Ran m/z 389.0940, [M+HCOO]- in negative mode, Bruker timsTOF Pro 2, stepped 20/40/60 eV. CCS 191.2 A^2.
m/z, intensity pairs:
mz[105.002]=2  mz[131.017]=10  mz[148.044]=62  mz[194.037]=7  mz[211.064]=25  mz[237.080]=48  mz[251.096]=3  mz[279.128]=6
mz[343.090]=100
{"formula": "C15H21ClN2O3S", "smiles": "CC1CS(=O)(=O)CCN1C(=O)NCCCc1cccc(Cl)c1"}
